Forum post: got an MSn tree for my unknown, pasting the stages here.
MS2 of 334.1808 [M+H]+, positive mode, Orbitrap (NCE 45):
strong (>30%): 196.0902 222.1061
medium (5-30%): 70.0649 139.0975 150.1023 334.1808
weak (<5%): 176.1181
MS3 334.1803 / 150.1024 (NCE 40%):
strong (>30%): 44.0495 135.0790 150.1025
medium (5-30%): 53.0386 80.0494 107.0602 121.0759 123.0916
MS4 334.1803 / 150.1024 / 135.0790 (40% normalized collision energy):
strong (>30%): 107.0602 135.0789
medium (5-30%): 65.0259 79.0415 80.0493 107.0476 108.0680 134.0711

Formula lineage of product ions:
C15H24N7S+, minus C7H12N4S gives C8H12N3+, minus CH3 gives C7H9N3+
What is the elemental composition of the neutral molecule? C15H23N7S
Structure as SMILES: CCc1cc(N2CCN(CCn3nccn3)CC2)nc(SC)n1
